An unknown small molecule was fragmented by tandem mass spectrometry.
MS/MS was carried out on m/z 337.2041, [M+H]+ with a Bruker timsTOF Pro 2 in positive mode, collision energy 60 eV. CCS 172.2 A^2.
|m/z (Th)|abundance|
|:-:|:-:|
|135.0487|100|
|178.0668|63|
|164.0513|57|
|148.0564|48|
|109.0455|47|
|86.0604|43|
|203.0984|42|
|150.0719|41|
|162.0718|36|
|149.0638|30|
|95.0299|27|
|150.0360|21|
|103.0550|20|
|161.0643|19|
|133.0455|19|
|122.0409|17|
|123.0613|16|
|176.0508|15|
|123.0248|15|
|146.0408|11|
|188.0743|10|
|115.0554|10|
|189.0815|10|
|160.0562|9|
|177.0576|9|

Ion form [M+H]+; neutral M computed as 337.2041 - 1.0073 = 336.1968.
My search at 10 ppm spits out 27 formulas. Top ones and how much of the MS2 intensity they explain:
C17H25FN4O2 +2.0 ppm, 97%
C12H28N6O3S +7.3 ppm, 71%
C22H25FN2 -10.0 ppm, 88%
C13H21FN10 +10.0 ppm, 70%
For C17H25FN4O2, m/z 86.0604 corresponds to C4H8NO+; C22H25FN2 offers no such fragment.
Best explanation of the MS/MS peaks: C17H25FN4O2 (+2.0 ppm, RDBE 7).
With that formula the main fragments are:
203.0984 C12H12FN2+, loss of C5H14N2O2
178.0668 C10H9FNO+, loss of C7H17N3O
164.0513 C9H7FNO+, loss of C8H19N3O
162.0718 C10H9FN+, loss of C7H17N3O2
150.0719 C9H9FN+, loss of C8H17N3O2
148.0564 C9H7FN+, loss of C8H19N3O2
135.0487 C8H6FN+, loss of C9H20N3O2
109.0455 C7H6F+, loss of C10H20N4O2; fluorobenzyl
86.0604 C4H8NO+, loss of C13H18FN3O
The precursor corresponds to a C17H25FN4O2 species with structure CC(C)N(CC(N)=O)C(=O)c1cc(F)ccc1N1CCN(C)CC1.
